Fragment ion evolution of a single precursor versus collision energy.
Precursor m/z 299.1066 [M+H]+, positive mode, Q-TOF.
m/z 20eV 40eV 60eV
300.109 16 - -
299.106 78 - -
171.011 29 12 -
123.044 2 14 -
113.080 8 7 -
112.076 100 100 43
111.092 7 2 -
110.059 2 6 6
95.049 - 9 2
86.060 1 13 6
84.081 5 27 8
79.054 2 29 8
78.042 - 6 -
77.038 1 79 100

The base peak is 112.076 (C6H10NO+) when the collision energy is low and 77.038 (C6H5+) when it is high.
Question: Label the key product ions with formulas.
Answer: 171.011 C7H7O3S+, 112.076 C6H10NO+, 86.060 C4H8NO+, 84.081 C5H10N+, 79.054 C6H7+, 77.038 C6H5+
Question: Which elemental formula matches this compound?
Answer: C13H18N2O4S
Question: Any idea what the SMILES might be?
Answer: COc1ccccc1S(=O)(=O)NC1CCN(C)C(=O)C1
